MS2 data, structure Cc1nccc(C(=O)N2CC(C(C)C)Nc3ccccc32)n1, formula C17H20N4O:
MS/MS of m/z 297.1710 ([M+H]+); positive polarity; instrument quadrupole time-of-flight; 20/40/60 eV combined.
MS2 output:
up to 5%	93.0466 [C5H5N2+] 169.0772 [C11H9N2+] 223.0991 [C13H11N4+] 241.1093 [C13H13N4O+]
5 to 30%	92.0499 [C6H6N+] 132.0688 [C8H8N2+] 211.0991 [C12H11N4+] 256.1454 279.1615 [C17H19N4+]
over 30%	133.0769 [C8H9N2+] 176.1316 [C11H16N2+] 297.1720 [C17H21N4O+]
Collision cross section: 172.0
